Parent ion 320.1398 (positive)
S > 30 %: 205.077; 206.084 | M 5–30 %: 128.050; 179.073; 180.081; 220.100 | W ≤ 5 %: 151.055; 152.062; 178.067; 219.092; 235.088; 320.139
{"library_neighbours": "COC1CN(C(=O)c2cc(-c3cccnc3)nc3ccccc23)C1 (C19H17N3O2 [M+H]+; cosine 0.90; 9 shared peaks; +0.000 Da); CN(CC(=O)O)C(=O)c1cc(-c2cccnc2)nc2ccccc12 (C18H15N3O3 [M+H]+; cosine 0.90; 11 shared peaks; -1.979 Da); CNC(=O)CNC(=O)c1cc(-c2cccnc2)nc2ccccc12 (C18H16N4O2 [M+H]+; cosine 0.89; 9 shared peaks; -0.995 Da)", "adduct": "[M+H]+", "neutral_mass": "319.1321", "candidate_formulas": "C12H22F4NO2P (+0.3 ppm), C19H17N3O2 (+1.4 ppm), C8H20ClF2N7O2 (-3.1 ppm), C17H22NO3P (-3.8 ppm); 43 CHNOPSFCl formulas within 10 ppm", "formula": "C19H17N3O2", "fragments": "235.088 C15H11N2O+; 206.084 C14H10N2+; 205.077 C14H9N2+; 128.050 C9H6N+", "rdbe": "13", "smiles": "O=C(c1cc(-c2cccnc2)nc2ccccc12)N1CCOCC1", "instrument": "Bruker timsTOF Pro 2", "collision_energy": "60 eV", "ccs": "185.1"}
